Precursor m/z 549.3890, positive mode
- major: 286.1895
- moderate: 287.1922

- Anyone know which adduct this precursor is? [2M+Na]+
- Determine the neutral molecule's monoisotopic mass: 263.1998
- Give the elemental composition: C15H25N3O
- Which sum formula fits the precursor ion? C30H50N6NaO2+
- Which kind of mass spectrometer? Bruker timsTOF Pro 2
- Energy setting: stepped 20/40/60 eV
- Collision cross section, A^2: 239.6
